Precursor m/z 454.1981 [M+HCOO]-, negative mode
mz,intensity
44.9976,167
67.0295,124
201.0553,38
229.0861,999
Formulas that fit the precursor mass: C23H27N3O4 (-0.6 ppm), C13H31ClF3N7S (-0.8 ppm), C16H27N9O2S (-2.3 ppm), C21H32NO5P (-4.7 ppm); 45 CHNOPSFCl formulas within 5 ppm
Formula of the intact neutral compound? C23H27N3O4
Elemental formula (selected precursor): C24H28N3O6-
Major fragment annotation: 229.0861 C14H13O3-; 201.0553 C12H9O3-; 67.0295 C3H3N2-
What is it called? N-[3-(1H-imidazol-1-yl)propyl]-2-[(4-methyl-6-oxo-7,8,9,10-tetrahydro-6H-benzo[c]chromen-3-yl)oxy]propanamide
Structure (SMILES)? Cc1c(OC(C)C(=O)NCCCn2ccnc2)ccc2c3c(c(=O)oc12)CCCC3
MS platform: Orbitrap ID-X
Collision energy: 60% (normalized)
